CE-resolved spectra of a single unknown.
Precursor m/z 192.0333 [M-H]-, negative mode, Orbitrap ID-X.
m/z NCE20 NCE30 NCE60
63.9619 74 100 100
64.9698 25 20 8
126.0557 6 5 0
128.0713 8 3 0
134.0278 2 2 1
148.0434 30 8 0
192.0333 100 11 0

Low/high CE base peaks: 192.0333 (C6H10NO4S-) / 63.9619 (O2S-).
1. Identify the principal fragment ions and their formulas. 148.0434 C5H10NO2S-, 64.9698 HO2S-, 63.9619 O2S-
2. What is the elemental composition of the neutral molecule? C6H11NO4S
3. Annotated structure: O=C(O)CN1CCCCS1(=O)=O
